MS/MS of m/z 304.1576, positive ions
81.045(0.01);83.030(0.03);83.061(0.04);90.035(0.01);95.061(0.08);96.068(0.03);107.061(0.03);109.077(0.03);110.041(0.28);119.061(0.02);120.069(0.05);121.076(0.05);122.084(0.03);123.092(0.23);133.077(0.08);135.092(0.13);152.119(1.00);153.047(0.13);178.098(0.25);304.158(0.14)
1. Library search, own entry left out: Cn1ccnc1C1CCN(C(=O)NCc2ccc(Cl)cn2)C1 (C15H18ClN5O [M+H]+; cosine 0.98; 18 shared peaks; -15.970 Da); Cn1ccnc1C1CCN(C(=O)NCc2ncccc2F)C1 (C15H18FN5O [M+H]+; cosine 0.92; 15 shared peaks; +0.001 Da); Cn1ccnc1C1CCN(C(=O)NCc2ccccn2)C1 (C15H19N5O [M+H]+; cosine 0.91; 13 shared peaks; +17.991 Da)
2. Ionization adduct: [M+H]+
3. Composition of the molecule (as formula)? C15H18FN5O
4. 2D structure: Cn1ccnc1C1CCN(C(=O)NCc2ccc(F)cn2)C1
5. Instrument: Bruker timsTOF Pro 2
6. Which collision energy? 20/40/60 eV combined
7. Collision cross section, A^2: 167.4
